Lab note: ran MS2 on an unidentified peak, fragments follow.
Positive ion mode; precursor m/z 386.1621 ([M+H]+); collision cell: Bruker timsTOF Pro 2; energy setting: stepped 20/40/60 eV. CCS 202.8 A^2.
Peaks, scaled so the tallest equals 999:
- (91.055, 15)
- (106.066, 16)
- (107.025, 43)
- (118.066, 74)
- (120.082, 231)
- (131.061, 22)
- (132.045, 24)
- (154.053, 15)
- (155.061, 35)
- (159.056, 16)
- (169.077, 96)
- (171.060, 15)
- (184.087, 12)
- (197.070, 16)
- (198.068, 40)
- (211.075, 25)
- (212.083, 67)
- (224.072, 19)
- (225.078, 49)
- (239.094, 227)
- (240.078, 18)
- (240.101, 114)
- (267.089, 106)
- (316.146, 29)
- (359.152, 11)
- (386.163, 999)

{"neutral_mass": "385.1539", "formula": "C22H19N5O2", "rdbe": "16", "groups": "amide, aniline nitrogen, benzene ring, pyrimidine", "smiles": "Cc1noc2ncnc(Nc3ccc(CC(=O)N4CCc5ccccc54)cc3)c12"}
